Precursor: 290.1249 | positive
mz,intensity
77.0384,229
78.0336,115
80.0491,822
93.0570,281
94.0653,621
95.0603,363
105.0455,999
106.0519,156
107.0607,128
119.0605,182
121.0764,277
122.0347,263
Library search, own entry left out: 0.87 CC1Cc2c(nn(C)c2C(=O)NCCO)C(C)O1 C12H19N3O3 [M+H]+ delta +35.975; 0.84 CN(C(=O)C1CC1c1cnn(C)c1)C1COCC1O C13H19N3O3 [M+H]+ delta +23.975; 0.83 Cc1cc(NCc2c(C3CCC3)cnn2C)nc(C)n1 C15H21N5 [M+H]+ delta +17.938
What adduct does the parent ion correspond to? [M+H]+
Formula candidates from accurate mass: C13H15N5O3 (+0.5 ppm), C8H18F3N5OS (-2.7 ppm), C8H15F4N5O2 (+5.0 ppm), C11H20N3O4P (-5.3 ppm), C7H17F2N5O5 (-7.4 ppm); 26 CHNOPSFCl formulas within 10 ppm
Which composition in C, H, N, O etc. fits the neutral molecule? C13H15N5O3
In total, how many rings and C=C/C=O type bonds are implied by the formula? 9
Canonical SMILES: Cn1ncc(C2CC2)c1C(=O)Nc1cnn(CC(=O)O)c1
Which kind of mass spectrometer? Bruker timsTOF Pro 2
Which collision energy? 60 eV
CCS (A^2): 172.4
